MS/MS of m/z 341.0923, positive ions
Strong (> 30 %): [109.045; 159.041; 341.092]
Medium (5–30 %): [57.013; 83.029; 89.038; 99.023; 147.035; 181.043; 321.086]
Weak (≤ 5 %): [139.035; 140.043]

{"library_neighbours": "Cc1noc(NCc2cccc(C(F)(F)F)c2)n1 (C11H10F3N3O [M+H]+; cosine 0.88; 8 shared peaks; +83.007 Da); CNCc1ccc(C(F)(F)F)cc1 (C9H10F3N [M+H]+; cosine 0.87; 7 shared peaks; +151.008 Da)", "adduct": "[M+H]+", "candidate_formulas": "C16H15F3N2OS (-2.0 ppm), C9H12F4N8S (+2.5 ppm), C10H20ClF3N2O3S (+4.4 ppm); 50 CHNOPSFCl formulas within 5 ppm", "formula": "C16H15F3N2OS", "neutral_losses": "FH (hydrogen fluoride) to 321.086", "smiles": "C1CCc2c(SCc3ccc(C(F)(F)F)cc3)nc(=O)[nH]c2C1", "instrument": "Orbitrap ID-X, MSn scans merged into one pseudo-MS2", "collision_energy": "merged NCE 20/30/40/60"}
